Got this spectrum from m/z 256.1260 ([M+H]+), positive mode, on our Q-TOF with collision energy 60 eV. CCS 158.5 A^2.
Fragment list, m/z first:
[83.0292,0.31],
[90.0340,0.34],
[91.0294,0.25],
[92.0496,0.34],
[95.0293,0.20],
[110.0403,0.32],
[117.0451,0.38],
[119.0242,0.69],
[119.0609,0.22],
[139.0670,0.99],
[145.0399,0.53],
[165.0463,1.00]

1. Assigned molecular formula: C12H15F2N3O
2. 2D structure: Cc1cc(NC(=O)NC2CC2C)cnc1C(F)F
